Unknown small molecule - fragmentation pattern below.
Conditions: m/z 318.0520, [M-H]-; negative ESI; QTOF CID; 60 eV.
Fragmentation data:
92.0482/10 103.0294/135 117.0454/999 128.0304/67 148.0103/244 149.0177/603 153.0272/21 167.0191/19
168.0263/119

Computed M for [M-H]-: 318.0520 + 1.0073 = 319.0593
formula_candidates=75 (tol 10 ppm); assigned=C15H11F2N3OS; error=+0.6 ppm; rdbe=11
My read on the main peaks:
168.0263 C8H4F2NO-, loss of C7H6N2S
149.0177 C7H5N2S-, loss of C8H5F2NO
148.0103 C7H4N2S-, loss of C8H6F2NO
117.0454 C7H5N2-, loss of C8H5F2NOS
Structural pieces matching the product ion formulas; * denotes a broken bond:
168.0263 *CC(=O)Nc1ccc(F)c(F)c1
149.0177 *Sc1ncc2ccccn12
148.0103 *Sc1ncc2ccccn12
117.0454 *c1ncc2ccccn12
Note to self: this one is O=C(CSc1ncc2ccccn12)Nc1ccc(F)c(F)c1, C15H11F2N3OS.
